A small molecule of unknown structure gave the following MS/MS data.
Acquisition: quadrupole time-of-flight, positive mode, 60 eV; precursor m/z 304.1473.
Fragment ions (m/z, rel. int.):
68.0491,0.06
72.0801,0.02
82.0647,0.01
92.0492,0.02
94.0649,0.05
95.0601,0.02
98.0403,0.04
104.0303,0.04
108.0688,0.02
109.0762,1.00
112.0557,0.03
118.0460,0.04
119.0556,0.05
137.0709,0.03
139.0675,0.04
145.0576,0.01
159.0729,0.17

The [M+H]+ assignment implies a neutral mass of 304.1473 - 1.0073 = 303.1400 Da.
Accurate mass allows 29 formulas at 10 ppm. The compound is C13H19F2N3O3 (+1.9 ppm, 5 rings plus double bonds).
Identify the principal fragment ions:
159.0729 C7H9F2N2+, loss of C6H11NO3
109.0762 C6H9N2+, loss of C7H11F2NO3
94.0649 C6H8N+, loss of C7H12F2N2O3
68.0491 C4H6N+, loss of C9H14F2N2O3
Which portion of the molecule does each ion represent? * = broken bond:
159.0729 *Cc1c(C)nn(C(F)F)c1C
109.0762 *Cc1c(C)nn(*)c1C
68.0491 *NC(*)C(C)C
The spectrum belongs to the C13H19F2N3O3 compound Cc1nn(C(F)F)c(C)c1CC(=O)NC(C(=O)O)C(C)C.
